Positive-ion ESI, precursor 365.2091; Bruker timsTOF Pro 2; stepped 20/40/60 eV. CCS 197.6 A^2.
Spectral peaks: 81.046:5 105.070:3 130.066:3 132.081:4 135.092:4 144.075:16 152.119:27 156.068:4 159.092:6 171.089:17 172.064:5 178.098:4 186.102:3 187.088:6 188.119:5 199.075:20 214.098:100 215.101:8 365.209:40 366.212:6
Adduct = [M+H]+
Formula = C20H24N6O
Smiles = Cc1ccc(-n2cc(NC(=O)N3CCCCC3c3cn[nH]c3)cn2)c(C)c1
